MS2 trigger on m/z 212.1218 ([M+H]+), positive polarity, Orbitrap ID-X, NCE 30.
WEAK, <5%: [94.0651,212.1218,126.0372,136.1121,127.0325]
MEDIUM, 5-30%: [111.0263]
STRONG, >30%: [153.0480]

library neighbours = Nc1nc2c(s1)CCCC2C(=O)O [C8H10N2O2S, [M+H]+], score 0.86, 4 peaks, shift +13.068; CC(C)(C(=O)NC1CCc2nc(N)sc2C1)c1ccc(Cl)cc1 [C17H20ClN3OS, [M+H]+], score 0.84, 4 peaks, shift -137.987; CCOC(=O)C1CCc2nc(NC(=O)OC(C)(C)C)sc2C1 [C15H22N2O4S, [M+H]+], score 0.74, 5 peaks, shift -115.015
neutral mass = 211.1143
formula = C10H17N3S
class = Organonitrogen compounds / Amines
smiles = CCCNC1CCc2nc(N)sc2C1
